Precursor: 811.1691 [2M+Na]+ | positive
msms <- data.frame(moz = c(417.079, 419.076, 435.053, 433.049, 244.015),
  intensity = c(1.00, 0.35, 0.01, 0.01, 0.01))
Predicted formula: C19H17ClF2N2O3
MS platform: Bruker timsTOF Pro 2
Which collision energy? 40 eV
Collision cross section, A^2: 267.6
